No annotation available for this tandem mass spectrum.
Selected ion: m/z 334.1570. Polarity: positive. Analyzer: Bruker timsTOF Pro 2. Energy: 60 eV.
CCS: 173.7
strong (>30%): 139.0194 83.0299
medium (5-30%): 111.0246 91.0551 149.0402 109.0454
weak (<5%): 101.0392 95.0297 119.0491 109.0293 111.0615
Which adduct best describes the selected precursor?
[M+H]+
What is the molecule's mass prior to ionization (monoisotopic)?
333.1489
Which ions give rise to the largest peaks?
149.0402 C9H6FO+; 139.0194 C7H4FO2+; 111.0246 C6H4FO+; 109.0454 C7H6F+; 83.0299 C5H4F+
Looking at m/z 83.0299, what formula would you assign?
C5H4F+
For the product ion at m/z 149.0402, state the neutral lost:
C8H15N3O2
From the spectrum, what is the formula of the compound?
C17H20FN3O3
Hydrogen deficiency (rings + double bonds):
9
Structure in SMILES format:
c1(C2CCOCC2)cc(NC(=O)c2cccc(F)c2OCC)n[nH]1
